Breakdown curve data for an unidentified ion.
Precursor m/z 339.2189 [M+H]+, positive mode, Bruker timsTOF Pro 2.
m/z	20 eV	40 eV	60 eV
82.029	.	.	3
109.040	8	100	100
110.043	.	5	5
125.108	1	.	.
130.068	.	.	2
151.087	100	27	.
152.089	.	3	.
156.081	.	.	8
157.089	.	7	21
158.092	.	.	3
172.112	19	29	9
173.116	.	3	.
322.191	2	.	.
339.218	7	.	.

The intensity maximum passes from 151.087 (C8H11N2O+) at low energy to 109.040 (C5H5N2O+) at high energy.
fragments: 172.112 C12H14N+, 157.089 C11H11N+, 151.087 C8H11N2O+, 109.040 C5H5N2O+
formula: C20H26N4O
smiles: Cc1cccc2c(CCNC(=O)c3cnn(C(C)C)c3C)cn(C)c12
